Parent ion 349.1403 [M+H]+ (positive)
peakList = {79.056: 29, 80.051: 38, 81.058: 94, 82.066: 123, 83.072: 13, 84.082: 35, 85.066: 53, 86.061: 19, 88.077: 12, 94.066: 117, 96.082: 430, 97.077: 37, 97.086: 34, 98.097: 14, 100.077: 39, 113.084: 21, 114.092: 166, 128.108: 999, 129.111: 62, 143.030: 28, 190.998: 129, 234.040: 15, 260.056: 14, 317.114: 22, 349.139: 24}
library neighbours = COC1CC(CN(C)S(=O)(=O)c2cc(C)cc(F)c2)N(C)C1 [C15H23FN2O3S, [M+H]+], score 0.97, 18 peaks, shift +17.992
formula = C15H22F2N2O3S
fragments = 190.998 C7H5F2O2S+; 128.108 C7H14NO+; 114.092 C6H12NO+; 96.082 C6H10N+; 82.066 C5H8N+
rdbe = 5
groups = methoxy; tertiary amine; sulfonamide; benzene ring; pyrrolidine; aryl fluoride
smiles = N1(C)CC(OC)CC1CN(C)S(=O)(=O)c1cc(C)c(F)cc1F
instrument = Bruker timsTOF Pro 2
collision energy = 40 eV
ccs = 173.2
